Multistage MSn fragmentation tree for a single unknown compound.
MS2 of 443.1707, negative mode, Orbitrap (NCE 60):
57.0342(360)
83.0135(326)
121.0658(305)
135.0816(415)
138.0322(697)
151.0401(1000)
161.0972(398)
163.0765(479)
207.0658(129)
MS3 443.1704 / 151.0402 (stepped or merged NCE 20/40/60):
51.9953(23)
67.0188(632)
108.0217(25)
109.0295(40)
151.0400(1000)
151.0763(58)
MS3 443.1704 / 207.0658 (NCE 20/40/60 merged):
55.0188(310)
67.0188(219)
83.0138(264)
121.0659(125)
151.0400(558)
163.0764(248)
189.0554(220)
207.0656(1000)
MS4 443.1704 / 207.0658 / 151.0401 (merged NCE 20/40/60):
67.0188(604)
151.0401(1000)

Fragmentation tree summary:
C24H27O8-, minus C16H20O5 gives C8H7O3-
C24H27O8-, minus C13H16O4 gives C11H11O4-, minus C3H4O gives C8H7O3-
{"adduct": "[M-H]-", "formula": "C24H28O8", "name": "Purpurogenolide E", "smiles": "CC1OC2OC(=O)C3(C)CC4=C(CO)C5=C(CC(=O)C4(C)C(C1=O)C23)C(C)(C)OC(=O)C5", "reported_from": "Penicillium purpurogenum"}
